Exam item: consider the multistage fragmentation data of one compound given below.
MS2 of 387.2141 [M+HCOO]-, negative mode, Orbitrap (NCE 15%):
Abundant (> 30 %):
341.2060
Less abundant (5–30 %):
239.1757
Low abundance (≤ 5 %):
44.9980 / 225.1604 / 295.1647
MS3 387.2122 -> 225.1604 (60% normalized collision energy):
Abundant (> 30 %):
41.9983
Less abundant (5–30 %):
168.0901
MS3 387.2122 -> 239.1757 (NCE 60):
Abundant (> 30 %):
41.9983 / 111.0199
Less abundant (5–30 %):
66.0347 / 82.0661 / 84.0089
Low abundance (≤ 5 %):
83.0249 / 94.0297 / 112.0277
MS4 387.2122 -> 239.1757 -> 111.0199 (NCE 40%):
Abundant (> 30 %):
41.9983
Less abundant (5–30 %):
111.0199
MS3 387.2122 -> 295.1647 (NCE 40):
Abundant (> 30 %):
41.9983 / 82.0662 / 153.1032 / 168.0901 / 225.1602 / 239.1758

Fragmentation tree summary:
C18H31N2O7- -(C6H10O5)-> C12H21N2O2-
C18H31N2O7- -(C5H8O5)-> C13H23N2O2-
C18H31N2O7- -(C3H8O3)-> C15H23N2O4-
What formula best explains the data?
C17H30N2O5
What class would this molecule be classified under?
Oxirane carboxylic acids and derivatives
Which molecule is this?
Aloxistatin
Give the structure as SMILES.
CCOC(=O)C1OC1C(=O)NC(CC(C)C)C(=O)NCCC(C)C
